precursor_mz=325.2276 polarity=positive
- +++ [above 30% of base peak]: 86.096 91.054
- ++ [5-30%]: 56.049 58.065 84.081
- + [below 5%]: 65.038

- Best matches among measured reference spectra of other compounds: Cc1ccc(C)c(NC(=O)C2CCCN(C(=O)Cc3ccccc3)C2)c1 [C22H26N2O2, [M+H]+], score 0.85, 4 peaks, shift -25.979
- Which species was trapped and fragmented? [M]+
- Which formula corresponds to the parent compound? C21H29N2O+
- Loss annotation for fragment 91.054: C14H22N2O
- Any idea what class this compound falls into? Organic acids and derivatives > Carboxylic acids and derivatives > Amino acids, peptides, and analogues
- Structure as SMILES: c1(C)cccc(C)c1NC(=O)C[N+](CC)(CC)Cc1ccccc1
- Chemical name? Denatonium
- Instrument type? Orbitrap ID-X
- Which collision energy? 60% (normalized)
